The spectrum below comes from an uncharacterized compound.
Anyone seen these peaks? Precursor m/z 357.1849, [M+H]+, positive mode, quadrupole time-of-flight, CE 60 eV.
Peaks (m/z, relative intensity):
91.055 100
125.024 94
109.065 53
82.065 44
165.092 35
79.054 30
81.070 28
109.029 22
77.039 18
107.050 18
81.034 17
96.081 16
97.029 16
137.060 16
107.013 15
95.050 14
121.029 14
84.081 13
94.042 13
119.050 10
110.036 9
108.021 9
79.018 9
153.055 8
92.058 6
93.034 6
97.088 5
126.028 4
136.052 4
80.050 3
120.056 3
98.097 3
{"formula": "C17H28N2O4S", "smiles": "CCOc1ccc(S(=O)(=O)N2CCCC(CNC)C2)cc1OCC"}
